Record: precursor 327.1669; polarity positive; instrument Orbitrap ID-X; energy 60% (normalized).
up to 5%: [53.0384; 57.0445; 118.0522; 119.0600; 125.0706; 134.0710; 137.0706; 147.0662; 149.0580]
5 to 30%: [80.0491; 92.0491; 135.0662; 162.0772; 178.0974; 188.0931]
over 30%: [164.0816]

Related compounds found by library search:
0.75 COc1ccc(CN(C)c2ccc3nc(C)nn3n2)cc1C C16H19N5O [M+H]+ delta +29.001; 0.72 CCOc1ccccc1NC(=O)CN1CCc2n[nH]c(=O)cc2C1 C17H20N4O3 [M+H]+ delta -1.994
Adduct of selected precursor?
[M+H]+
What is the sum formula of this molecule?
C15H18N8O
Inferred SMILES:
Cc1nnc2ccc(N3CC(N(C)c4nccn(C)c4=O)C3)nn12
